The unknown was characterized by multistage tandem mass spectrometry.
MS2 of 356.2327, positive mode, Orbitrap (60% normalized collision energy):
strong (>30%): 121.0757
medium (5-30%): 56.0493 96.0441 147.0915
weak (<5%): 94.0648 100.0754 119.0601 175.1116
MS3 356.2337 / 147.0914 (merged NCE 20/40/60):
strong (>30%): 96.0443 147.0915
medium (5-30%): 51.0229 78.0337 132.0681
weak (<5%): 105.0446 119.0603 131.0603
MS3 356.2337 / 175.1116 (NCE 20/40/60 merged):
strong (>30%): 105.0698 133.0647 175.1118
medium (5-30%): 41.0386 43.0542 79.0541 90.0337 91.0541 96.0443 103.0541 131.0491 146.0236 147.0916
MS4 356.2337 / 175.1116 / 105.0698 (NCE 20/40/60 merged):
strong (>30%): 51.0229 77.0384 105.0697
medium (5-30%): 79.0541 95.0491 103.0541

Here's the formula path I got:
C21H30N3O2+, minus C12H19NO2 gives C9H11N2+
C21H30N3O2+, minus C9H15N3O gives C12H15O+, minus C4H6O gives C8H9+
Question: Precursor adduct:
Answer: [M+H]+
Question: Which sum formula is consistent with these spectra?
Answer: C21H29N3O2
Question: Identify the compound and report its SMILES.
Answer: c1(OCC(O)CN2CCN(c3ccccn3)CC2)ccc(CCC)cc1
